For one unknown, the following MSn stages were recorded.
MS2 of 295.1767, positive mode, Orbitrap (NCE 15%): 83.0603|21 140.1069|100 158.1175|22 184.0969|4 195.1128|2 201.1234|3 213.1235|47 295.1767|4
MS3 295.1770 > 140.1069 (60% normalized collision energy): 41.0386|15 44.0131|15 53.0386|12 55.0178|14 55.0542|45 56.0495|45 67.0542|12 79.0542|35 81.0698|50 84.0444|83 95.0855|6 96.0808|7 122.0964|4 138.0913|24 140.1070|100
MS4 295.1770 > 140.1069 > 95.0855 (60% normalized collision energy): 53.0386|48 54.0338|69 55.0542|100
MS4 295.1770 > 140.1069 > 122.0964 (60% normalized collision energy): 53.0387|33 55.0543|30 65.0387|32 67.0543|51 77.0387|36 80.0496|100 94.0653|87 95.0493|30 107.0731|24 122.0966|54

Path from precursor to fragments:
C14H23N4O3+ -(C6H9N3O2)-> C8H14NO+ -(CH3NO)-> C7H11+
C14H23N4O3+ -(C6H9N3O2)-> C8H14NO+ -(H2O)-> C8H12N+
ADDUCT: [M+H]+
FORMULA: C14H22N4O3
SMILES: Cc1[nH]ncc1CNC(=O)N1CCCCC1CCC(=O)O
